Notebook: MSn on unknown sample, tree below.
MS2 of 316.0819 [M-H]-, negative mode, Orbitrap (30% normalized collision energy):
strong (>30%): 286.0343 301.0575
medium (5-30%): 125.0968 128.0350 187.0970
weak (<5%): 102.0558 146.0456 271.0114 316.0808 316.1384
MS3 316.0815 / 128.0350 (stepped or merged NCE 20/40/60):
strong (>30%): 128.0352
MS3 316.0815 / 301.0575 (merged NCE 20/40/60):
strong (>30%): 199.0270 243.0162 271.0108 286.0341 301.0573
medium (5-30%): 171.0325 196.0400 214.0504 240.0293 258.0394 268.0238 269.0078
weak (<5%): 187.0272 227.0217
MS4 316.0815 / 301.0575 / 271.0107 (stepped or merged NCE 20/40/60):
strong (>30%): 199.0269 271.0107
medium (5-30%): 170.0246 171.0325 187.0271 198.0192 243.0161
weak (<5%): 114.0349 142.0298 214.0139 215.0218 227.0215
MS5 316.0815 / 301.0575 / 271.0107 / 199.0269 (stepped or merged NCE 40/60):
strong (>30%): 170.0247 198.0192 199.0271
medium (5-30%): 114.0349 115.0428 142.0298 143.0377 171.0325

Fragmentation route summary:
C16H14NO6-, minus CH3 gives C15H11NO6-, minus C2H6 gives C13H5NO6-
From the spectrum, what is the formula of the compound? C16H15NO6. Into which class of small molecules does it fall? Benzoquinolines. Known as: buxifoliadine-H. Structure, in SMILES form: COc1c(O)ccc2c(=O)c3c(O)cc(O)c(OC)c3n(C)c12. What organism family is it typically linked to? Rutaceae.
